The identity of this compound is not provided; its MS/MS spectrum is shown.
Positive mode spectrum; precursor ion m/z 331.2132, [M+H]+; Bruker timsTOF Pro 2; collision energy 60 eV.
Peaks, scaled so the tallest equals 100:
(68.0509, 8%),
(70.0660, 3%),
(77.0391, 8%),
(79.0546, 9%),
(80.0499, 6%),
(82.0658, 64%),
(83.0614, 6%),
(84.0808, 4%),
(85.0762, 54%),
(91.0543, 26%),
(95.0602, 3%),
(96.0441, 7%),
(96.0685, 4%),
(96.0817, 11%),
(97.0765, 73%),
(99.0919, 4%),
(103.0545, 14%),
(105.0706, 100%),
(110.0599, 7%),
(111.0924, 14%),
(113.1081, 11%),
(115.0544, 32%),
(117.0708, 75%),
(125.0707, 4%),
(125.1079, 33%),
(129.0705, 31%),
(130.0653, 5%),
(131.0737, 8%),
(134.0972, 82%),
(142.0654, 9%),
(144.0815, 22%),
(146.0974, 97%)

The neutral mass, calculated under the [M+H]+ assumption, is 331.2132 - 1.0073 = 330.2059 Da.
Of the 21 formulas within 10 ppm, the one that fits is C18H26N4O2 (+1.1 ppm, RDBE 8).
Proposed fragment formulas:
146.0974 C10H12N+, loss of C8H15N3O2
134.0972 C9H12N+, loss of C9H15N3O2
117.0708 C9H9+, loss of C9H18N4O2
105.0706 C8H9+, loss of C10H18N4O2
97.0765 C5H9N2+, loss of C13H18N2O2
85.0762 C4H9N2+, loss of C14H18N2O2
82.0658 C5H8N+, loss of C13H19N3O2
Confirmed: CC(c1ccccc1)C(NC(=O)C1CN2CCCN1CC2)C(N)=O (C18H26N4O2).
